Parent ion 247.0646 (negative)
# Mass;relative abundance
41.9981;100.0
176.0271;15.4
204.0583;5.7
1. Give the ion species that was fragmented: [M-H]-
2. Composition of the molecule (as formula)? C13H13ClN2O
3. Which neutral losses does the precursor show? CHNO (isocyanic acid) to 204.0583
4. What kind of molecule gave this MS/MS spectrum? Organoheterocyclic compounds > Indoles and derivatives > Carbazoles
5. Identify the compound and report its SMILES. NC(=O)C1CCCc2c1[nH]c1ccc(Cl)cc21
6. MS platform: Orbitrap ID-X
7. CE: 60% (normalized)
